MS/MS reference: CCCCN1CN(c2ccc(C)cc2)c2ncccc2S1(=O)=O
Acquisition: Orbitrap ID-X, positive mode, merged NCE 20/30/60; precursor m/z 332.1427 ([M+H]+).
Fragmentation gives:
# large (>30%)
86.0961 [C5H12N+]; 247.0534 [C12H11N2O2S+]; 332.1426 [C17H22N3O2S+]
# medium (5-30%)
168.0682 [C11H8N2+]; 198.0787; 199.0865; 201.0481 [C11H9N2S+]; 229.0431 [C12H9N2OS+]
